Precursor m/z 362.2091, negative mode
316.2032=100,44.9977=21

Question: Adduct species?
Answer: [M+HCOO]-
Question: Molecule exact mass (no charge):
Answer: 317.2103
Question: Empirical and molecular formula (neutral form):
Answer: C18H27N3O2
Question: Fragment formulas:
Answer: 316.2032 C18H26N3O2-
Question: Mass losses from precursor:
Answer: CH2O2 (formic acid from the adduct) to 316.2032
Question: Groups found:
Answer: amide, pyridine
Question: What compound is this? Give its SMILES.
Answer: CC(C)c1cncc(NC(=O)C2CCC(C(=O)N(C)C)CC2)c1
Question: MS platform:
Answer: Orbitrap ID-X
Question: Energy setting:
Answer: 15% (normalized)
